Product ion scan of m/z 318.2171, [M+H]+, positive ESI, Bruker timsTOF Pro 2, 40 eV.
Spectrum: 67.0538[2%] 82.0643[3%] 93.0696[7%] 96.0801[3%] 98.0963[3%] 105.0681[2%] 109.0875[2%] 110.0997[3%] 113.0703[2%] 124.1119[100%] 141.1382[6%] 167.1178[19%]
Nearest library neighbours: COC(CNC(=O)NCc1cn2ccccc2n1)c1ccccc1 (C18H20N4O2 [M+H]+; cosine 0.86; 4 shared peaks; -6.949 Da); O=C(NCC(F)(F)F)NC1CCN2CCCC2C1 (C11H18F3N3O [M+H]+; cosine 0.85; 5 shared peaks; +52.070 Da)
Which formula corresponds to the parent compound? C18H27N3O2
Major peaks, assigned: 167.1178 C9H15N2O+; 141.1382 C8H17N2+; 124.1119 C8H14N+; 93.0696 C7H9+; 82.0643 C5H8N+
Structure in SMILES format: CN1C2CCC1CC(NC(=O)NCc1ccc(CCO)cc1)C2
